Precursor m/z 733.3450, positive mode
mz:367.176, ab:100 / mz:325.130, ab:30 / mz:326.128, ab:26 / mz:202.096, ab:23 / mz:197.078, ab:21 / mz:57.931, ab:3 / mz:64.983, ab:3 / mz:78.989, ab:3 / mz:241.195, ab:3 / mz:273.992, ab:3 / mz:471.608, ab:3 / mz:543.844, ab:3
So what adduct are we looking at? [2M+H]+. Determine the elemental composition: C20H22N4O3. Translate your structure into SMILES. CC(C)n1ncc2cc(C(=O)NCC(C(=O)O)c3ccccc3)c(C)nc21. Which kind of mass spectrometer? Bruker timsTOF Pro 2. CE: 60 eV. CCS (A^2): 267.2.
